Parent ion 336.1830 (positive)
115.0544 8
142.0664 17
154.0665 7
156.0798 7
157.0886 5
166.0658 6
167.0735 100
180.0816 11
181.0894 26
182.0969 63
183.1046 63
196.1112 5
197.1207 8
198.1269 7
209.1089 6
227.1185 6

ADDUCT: [M+H]+
FORMULA: C19H21N5O
FRAGMENTS: 183.1046 C13H13N+, 182.0969 C13H12N+, 181.0894 C13H11N+, 180.0816 C13H10N+, 167.0735 C12H9N+, 156.0798 C11H10N+, 154.0665 C11H8N+, 142.0664 C10H8N+
RDBE: 12
SMILES: Cc1ccc2nc(C3CC3)cc(C(=O)NC(C)Cn3cncn3)c2c1
INSTRUMENT: Bruker timsTOF Pro 2
COLLISION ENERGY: 60 eV
CCS: 184.5
